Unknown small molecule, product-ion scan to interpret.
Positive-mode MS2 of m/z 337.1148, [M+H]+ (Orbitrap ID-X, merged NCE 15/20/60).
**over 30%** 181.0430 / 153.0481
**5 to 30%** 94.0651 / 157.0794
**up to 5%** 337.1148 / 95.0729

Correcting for [M+H]+, the parent compound comes out at 337.1148 - 1.0073 = 336.1075 Da.
Candidates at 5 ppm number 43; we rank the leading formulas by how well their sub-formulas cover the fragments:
C15H20N4OS2 -1.0 ppm, 100%
C12H18F2N4O3S +2.2 ppm, 100%
C17H21ClN2OS +3.6 ppm, 100%
Rather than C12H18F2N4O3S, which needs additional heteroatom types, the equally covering C15H20N4OS2 is selected (-1.0 ppm, RDBE 8).
Product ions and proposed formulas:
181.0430 C8H9N2OS+, loss of C7H12N2S
157.0794 C7H13N2S+, loss of C8H8N2OS
153.0481 C7H9N2S+, loss of C8H12N2OS
Substructure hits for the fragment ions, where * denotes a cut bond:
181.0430 *C(=O)CSc1nc(C)cc(C)n1
157.0794 *Nc1nc(C(C)(C)C)cs1
153.0481 *CSc1nc(C)cc(C)n1
Correct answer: Cc1cc(C)nc(SCC(=O)Nc2nc(C(C)(C)C)cs2)n1 with formula C15H20N4OS2
